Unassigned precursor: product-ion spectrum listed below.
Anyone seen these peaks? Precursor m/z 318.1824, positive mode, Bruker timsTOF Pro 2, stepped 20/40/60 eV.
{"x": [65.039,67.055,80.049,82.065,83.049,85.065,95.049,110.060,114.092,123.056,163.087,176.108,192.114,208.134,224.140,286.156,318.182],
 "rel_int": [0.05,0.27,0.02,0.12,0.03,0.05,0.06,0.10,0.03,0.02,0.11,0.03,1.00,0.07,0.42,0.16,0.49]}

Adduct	[M+H]+
Formula	C17H23N3O3
Smiles	COC1(c2nc(C3CC3)no2)CCN(C(=O)C2CC=CC2)CC1
